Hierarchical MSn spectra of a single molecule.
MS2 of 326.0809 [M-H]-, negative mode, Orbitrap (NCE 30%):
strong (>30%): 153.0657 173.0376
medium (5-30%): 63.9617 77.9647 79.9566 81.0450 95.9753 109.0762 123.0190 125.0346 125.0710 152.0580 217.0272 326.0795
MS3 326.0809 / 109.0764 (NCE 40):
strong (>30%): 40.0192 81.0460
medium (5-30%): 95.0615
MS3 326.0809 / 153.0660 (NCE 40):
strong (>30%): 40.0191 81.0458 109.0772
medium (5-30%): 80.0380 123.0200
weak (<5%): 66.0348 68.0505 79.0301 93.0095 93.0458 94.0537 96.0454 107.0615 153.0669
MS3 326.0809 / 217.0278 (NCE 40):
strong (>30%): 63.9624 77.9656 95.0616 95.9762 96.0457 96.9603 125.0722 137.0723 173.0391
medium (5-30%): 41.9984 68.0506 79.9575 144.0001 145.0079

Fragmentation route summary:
C13H16N3O5S-, minus C7H7NO5S gives C6H9N2-
C13H16N3O5S-, minus C6H7NO3S gives C7H9N2O2-
C13H16N3O5S-, minus C6H7NO gives C7H9N2O4S-
Which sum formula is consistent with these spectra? C13H17N3O5S. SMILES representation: CCN1C=C(C(=O)OCc2c(C)noc2C)C(C)=NS1(=O)=O. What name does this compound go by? (3,5-DIMETHYL-4-ISOXAZOLYL)METHYL 2-ETHYL-5-METHYL-2H-1,2,6-THIADIAZINE-4-CARBOXYLATE 1,1-DIOXIDE.
